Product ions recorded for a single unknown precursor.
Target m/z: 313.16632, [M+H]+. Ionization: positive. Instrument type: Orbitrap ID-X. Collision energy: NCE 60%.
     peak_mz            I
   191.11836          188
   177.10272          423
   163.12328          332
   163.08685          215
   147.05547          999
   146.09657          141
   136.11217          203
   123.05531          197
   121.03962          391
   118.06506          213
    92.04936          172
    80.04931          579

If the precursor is [M+H]+, then M = 313.16632 - 1.0073 = 312.1590 Da.
Q: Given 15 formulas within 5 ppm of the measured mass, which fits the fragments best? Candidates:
C17H20N4O2 +1.3 ppm, 100%
C14H21FN4O3 -2.3 ppm, 100%
C15H25N2O3P -4.0 ppm, 100%
C12H21ClN8 +4.1 ppm, 86%
Tie-break: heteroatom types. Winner C17H20N4O2 (+1.3 ppm, RDBE 10); runner-up C14H21FN4O3 needs more element kinds.
Formulas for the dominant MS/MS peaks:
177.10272 C10H13N2O+, loss of C7H8N2O
163.12328 C10H15N2+, loss of C7H6N2O2
147.05547 C8H7N2O+, loss of C9H14N2O
121.03962 C6H5N2O+, loss of C11H16N2O
80.04931 C5H6N+, loss of C12H15N3O2
Observed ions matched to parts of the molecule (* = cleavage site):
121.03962 *NC(=O)c1ccncc1
80.04931 *c1ccncc1
Spectrum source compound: CCN(CC)c1ccc(C=NNC(=O)c2ccncc2)c(O)c1, C17H20N4O2.
Why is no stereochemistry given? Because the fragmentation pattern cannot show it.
